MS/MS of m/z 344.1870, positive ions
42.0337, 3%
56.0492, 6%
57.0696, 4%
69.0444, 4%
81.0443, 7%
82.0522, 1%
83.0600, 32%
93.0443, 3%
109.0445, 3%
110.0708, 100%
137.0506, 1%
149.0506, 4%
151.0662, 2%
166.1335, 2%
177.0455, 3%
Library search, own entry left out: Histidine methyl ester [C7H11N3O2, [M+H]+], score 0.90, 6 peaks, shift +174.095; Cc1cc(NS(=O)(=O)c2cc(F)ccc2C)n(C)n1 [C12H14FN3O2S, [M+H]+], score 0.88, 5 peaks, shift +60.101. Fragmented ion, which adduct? [M+H]+. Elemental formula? C18H22FN5O. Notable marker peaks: 109.0445 = fluorobenzyl; 57.0696 = butyl cation. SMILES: Cc1cc(-c2noc(C(C)Nc3cnn(C(C)(C)C)c3)n2)ccc1F. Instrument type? Orbitrap ID-X. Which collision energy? NCE 60%.
